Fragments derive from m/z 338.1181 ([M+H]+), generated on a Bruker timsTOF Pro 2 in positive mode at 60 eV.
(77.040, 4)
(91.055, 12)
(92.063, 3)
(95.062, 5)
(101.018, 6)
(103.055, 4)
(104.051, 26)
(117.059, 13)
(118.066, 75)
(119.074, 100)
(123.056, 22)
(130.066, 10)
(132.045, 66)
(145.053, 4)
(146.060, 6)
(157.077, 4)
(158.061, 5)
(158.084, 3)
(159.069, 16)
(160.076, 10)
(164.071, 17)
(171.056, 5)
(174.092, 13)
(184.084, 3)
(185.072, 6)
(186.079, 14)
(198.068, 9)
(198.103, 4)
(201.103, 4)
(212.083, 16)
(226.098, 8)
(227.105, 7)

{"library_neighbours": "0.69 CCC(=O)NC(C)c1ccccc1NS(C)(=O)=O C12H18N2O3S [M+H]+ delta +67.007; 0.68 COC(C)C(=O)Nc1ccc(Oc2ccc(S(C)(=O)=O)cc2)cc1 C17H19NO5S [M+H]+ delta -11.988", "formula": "C15H19N3O4S", "fragments": "132.045 C8H6NO+, 119.074 C8H9N+, 118.066 C8H8N+", "smiles": "CCc1cccc(C(=O)OC)c1NS(=O)(=O)c1cn(C)c(C)n1"}
